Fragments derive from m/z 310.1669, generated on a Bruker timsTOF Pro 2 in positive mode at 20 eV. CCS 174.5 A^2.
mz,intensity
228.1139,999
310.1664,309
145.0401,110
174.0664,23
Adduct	[M+H]+
Formula	C17H19N5O
Fragments	228.1139 C13H14N3O+, 145.0401 C8H5N2O+
Smiles	Cc1nccn1C1CCCN(C(=O)c2cn3ccccc3n2)C1
